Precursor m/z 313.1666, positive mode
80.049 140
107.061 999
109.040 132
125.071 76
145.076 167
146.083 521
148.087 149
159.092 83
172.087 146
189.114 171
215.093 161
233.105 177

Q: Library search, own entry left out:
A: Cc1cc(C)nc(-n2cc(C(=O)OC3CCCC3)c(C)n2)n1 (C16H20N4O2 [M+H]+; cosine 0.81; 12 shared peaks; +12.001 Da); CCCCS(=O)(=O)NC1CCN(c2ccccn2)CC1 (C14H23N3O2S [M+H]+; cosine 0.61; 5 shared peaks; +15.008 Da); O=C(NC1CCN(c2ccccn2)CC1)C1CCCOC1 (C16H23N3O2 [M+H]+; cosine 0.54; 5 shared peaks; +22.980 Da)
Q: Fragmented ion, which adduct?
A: [M+H]+
Q: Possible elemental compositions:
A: C17H20N4O2 (+2.2 ppm), C12H20F4N4O (+6.4 ppm), C14H24N4O2S (-8.6 ppm); 31 CHNOPSFCl formulas within 10 ppm
Q: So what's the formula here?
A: C17H20N4O2
Q: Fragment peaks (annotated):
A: 233.105 C11H13N4O2+, 215.093 C11H11N4O+, 189.114 C10H13N4+, 172.087 C10H10N3+, 146.083 C9H10N2+, 145.076 C9H9N2+, 109.040 C5H5N2O+, 107.061 C6H7N2+
Q: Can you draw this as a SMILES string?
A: Cc1cc(C)nc(-n2cc(C(=O)OC3(C4CC4)CC3)c(C)n2)n1
Q: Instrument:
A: Bruker timsTOF Pro 2
Q: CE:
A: 60 eV
Q: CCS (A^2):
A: 180.6
